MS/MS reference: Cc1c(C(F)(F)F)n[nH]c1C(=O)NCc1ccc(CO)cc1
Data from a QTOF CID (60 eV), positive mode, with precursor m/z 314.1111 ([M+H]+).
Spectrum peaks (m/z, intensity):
75.005	4
77.039	100 C6H5+
79.054	3 C6H7+
91.054	71 C7H7+
93.070	22 C7H9+
103.054	3 C8H7+
121.065	3 C8H9O+
177.030	2
Collision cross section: 170.9
